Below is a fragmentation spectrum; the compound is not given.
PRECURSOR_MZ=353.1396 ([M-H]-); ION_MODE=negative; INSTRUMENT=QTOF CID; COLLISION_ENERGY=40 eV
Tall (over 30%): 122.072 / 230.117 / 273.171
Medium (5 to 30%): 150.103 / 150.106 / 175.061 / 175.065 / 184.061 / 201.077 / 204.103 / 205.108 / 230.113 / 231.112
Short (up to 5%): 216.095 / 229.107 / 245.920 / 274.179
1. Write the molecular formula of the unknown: C16H23ClN4O3
2. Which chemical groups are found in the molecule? carboxylic acid; amide; aniline nitrogen; pyrimidine; aryl chloride
3. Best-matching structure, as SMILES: N(CC)(CC)c1ncc(Cl)c(C(=O)NC2(C(=O)O)CCCCC2)n1
